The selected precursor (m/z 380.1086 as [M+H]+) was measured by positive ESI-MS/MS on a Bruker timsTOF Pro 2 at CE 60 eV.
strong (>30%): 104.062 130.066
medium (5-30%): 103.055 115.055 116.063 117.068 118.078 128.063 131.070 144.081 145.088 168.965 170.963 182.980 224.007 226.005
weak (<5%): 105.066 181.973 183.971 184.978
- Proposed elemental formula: C16H22BrN5O
- Structural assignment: CCCCn1nnnc1CN1CCOC(c2ccc(Br)cc2)C1
